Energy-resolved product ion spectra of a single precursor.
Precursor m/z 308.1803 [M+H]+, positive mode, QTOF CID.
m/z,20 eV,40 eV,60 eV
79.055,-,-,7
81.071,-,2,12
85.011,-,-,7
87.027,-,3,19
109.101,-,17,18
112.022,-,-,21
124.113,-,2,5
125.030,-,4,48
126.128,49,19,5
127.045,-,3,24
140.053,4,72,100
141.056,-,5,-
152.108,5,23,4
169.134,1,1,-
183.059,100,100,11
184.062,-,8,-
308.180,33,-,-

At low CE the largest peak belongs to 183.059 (C8H11N2OS+); by high CE, 140.053 (C7H10NS+) is largest.
FORMULA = C16H25N3OS
SMILES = C(=O)(NCCc1ncc(CC)s1)N1CCC2CCCCC21
